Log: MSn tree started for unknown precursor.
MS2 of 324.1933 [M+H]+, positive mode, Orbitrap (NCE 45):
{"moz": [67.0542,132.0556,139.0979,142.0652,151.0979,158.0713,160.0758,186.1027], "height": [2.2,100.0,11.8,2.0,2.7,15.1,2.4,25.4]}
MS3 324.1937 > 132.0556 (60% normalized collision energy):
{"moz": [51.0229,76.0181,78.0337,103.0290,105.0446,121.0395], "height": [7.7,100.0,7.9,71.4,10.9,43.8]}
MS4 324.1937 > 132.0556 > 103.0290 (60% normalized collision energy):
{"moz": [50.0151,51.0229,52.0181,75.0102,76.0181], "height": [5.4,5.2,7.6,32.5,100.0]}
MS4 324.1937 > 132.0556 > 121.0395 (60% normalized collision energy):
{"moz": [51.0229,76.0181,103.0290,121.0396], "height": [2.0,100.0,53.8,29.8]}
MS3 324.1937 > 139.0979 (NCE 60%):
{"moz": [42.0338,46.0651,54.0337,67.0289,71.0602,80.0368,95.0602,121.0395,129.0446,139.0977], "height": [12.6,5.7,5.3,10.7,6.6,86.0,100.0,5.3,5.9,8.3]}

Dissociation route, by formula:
C17H22N7+ -(C10H16N4)-> C7H6N3+ -(CH3N)-> C6H3N2+
C17H22N7+ -(C11H11N3)-> C6H11N4+
formula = C17H21N7
smiles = CN(C)c1cc(NC2CCN(c3cc(C#N)ccn3)CC2)ncn1
